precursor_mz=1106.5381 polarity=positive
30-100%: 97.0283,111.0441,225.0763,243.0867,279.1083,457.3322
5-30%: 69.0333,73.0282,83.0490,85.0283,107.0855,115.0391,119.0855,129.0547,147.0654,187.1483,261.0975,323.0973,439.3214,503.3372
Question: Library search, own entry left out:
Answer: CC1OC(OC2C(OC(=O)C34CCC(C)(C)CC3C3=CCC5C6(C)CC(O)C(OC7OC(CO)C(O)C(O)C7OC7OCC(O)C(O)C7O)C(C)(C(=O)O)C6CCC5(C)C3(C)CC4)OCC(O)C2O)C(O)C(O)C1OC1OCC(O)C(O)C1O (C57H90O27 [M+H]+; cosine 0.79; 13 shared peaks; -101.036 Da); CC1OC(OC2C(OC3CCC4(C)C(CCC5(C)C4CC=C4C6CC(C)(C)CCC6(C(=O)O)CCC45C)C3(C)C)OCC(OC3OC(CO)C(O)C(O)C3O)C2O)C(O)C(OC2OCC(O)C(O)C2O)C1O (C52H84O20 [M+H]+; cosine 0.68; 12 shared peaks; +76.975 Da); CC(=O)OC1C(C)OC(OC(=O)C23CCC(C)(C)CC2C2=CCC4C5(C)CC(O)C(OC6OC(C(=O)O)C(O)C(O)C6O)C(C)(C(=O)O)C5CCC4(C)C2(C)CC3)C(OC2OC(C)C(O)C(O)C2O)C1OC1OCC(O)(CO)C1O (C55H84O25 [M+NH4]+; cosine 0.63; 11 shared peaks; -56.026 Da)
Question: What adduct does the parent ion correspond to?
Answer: [M+NH4]+
Question: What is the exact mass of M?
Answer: 1088.5040
Question: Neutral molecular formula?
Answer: C52H80O24
Question: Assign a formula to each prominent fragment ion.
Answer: 279.1083 C11H19O8+, 243.0867 C11H15O6+, 97.0283 C5H5O2+
Question: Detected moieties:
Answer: carboxylic acid, ester, alcohol, glycoside
Question: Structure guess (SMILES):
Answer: CC1OC(OC2C(OC(=O)C34CCC(C)(C)CC3C3=CCC5C6(C)CC(O)C(OC7OC(C(=O)O)C(O)C(O)C7O)C(C)(C(=O)O)C6CCC5(C)C3(C)CC4)OCC(O)C2O)C(O)C(O)C1OC1OCC(O)C(O)C1O
Question: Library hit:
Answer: 3-GluA-28-Xyl(1-4)Rha(1-2)Ara Medicagenic acid (NMR)
Question: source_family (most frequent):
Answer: Fabaceae
Question: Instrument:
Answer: Orbitrap ID-X, MSn scans merged into one pseudo-MS2
Question: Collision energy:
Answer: stepped or merged NCE 15/20/40/60
